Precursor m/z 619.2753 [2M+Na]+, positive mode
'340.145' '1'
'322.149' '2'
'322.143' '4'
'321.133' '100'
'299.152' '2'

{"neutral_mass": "298.1430", "formula": "C16H18N4O2", "precursor_ion": "C32H36N8NaO4+", "fragments": "321.133 C16H18N4NaO2+", "instrument": "Bruker timsTOF Pro 2", "collision_energy": "stepped 20/40/60 eV", "ccs": "247.9"}
